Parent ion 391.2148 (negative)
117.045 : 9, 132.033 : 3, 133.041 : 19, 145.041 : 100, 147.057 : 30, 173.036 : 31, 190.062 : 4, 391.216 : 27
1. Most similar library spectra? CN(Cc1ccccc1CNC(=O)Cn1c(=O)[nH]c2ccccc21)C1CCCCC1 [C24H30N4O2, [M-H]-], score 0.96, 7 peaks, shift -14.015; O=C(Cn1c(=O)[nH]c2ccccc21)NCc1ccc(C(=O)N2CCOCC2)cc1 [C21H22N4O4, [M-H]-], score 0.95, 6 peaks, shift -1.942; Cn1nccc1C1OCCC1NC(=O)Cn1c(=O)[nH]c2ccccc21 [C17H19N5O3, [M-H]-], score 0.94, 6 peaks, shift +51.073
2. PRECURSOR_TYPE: [M-H]-
3. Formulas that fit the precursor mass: C17H33ClF4N2O (+0.8 ppm), C23H28N4O2 (+2.2 ppm), C28H28N2 (-8.1 ppm), C13H32N10S2 (-8.2 ppm), C15H27F3N8O (-10.0 ppm); 55 CHNOPSFCl formulas within 10 ppm
4. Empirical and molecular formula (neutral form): C23H28N4O2
5. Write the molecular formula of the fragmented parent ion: C23H27N4O2-
6. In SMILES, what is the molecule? CC1CCCN(Cc2ccccc2CNC(=O)Cn2c(=O)[nH]c3ccccc32)C1
7. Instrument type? Bruker timsTOF Pro 2
8. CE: 40 eV
9. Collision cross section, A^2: 193.7
